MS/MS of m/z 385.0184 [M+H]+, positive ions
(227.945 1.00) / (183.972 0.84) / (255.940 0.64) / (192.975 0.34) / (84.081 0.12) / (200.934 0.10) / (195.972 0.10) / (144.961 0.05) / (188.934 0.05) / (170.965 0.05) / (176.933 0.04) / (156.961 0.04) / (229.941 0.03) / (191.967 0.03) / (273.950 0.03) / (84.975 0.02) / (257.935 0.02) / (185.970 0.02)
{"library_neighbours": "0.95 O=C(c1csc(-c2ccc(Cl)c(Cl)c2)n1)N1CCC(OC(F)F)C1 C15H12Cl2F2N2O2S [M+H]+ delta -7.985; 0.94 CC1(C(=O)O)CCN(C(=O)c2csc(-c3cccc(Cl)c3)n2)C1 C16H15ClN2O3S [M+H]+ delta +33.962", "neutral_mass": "384.0102", "formula": "C16H14Cl2N2O3S", "fragments": "255.940 C10H4Cl2NOS+, 227.945 C9H4Cl2NS+, 192.975 C9H4ClNS+", "groups": "carboxylic acid, amide, benzene ring, piperidine, thiazole, aryl chloride", "smiles": "O=C(O)C1CCCCN1C(=O)c1csc(-c2ccc(Cl)c(Cl)c2)n1", "instrument": "Bruker timsTOF Pro 2", "collision_energy": "60 eV", "ccs": "186.2"}
